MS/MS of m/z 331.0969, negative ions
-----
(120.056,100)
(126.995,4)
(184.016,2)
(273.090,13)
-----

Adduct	[M-H]-
Neutral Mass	332.1040
Formula	C16H17ClN4O2
Groups	amide, benzene ring, imidazole, pyrazole, aryl chloride
Smiles	Cc1cc2n(CCNC(=O)COc3ccc(Cl)cc3)ccn2n1
Instrument	Orbitrap ID-X
Collision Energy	NCE 20%
